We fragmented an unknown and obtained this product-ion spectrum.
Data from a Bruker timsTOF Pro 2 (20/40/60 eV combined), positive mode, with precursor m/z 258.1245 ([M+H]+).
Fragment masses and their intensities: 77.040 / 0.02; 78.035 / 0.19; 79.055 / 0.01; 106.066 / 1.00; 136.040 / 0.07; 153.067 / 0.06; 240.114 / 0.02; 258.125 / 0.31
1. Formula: C14H15N3O2
2. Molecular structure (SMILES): CC(NC(=O)c1cc(C2CC2)on1)c1ccccn1
3. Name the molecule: 5-cyclopropyl-N-[1-(pyridin-2-yl)ethyl]-1,2-oxazole-3-carboxamide
